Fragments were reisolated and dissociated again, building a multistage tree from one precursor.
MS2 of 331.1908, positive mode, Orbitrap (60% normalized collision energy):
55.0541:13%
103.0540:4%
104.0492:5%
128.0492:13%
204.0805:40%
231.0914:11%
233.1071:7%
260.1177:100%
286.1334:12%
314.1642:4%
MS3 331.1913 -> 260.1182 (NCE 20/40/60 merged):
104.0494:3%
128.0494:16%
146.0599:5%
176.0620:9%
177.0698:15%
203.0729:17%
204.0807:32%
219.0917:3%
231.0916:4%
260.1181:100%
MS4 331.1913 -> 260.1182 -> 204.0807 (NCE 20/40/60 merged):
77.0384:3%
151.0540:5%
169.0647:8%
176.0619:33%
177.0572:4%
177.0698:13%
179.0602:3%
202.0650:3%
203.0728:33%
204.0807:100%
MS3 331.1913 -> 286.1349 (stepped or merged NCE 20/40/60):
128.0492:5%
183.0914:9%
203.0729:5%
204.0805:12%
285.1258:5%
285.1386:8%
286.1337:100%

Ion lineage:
C21H23N4+ -(C4H9N)-> C17H14N3+ -(C2H4N2)-> C15H10N+
C21H23N4+ -(C2H7N)-> C19H16N3+
Adduct: [M+H]+
Formula: C21H22N4
Smiles: NC1CCN(c2cnc(-c3ccccc3)c(-c3ccccc3)n2)CC1
Name: 1-(5,6-DIPHENYLPYRAZIN-2-YL)PIPERIDIN-4-AMINE
